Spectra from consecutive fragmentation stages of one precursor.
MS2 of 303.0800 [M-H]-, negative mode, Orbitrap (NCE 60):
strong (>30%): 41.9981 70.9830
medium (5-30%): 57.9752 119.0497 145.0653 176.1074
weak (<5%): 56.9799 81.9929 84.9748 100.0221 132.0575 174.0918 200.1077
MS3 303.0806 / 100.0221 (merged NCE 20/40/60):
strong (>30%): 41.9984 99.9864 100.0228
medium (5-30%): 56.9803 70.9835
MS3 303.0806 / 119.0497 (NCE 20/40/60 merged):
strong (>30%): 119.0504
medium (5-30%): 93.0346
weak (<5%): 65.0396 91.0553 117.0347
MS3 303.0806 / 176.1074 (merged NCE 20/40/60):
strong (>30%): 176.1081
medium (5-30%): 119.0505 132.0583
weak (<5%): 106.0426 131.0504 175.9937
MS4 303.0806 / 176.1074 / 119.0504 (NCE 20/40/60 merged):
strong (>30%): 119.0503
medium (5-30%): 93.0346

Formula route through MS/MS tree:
C15H15N2O3S-, minus C7H8N2O2S gives C8H7O-
C15H15N2O3S-, minus C4HNO2S gives C11H14NO-, minus C3H7N gives C8H7O-
formula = C15H16N2O3S
smiles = O=C(c1csc(=O)[nH]1)N1CCC(c2ccc(O)cc2)CC1
